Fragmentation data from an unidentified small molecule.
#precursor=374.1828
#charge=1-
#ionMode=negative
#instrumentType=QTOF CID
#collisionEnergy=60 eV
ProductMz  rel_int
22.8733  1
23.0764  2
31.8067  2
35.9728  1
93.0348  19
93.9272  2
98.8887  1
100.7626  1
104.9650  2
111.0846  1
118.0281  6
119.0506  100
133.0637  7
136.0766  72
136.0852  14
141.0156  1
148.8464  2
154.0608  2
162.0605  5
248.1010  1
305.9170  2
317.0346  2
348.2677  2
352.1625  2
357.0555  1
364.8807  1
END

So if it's [M+HCOO]-, the molecule itself is 374.1828 - 44.9982 = 329.1846 Da.
Formula: C17H23N5O2, -1.8 ppm, RDBE 9 (one of 26 candidates at 10 ppm).
Annotated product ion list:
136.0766 C8H10NO-, loss of C10H14N4O3
119.0506 C8H7O-, loss of C10H17N5O3
118.0281 C7H4NO-, loss of C11H20N4O3
93.0348 C6H5O-, loss of C12H19N5O3
Answer: C17H23N5O2, c1(O)cccc(C(C)NC(=O)NC(C)c2nnc3n2CCCC3)c1
